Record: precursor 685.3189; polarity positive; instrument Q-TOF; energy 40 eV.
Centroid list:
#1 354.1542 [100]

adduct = [2M+Na]+
formula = C16H21N5O3
